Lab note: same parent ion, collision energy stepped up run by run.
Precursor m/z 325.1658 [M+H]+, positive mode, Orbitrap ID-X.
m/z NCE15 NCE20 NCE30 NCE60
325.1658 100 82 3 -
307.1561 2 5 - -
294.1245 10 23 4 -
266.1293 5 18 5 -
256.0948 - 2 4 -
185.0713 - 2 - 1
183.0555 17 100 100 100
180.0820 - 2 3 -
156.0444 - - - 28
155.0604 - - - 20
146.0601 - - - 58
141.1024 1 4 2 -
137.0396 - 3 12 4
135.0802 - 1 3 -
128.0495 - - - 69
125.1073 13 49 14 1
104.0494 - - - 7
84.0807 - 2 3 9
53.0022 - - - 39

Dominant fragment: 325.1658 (C18H21N4O2+) at low energy, 183.0555 (C11H7N2O+) at high energy.
Peak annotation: 294.1245 C17H16N3O2+; 266.1293 C16H16N3O+; 183.0555 C11H7N2O+; 155.0604 C10H7N2+; 125.1073 C7H13N2+; 53.0022 C3HO+
Which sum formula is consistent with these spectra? C18H20N4O2
Candidate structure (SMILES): c1ccc(-c2ncncc2C(=O)N2CCCC(C(=O)NC)C2)cc1
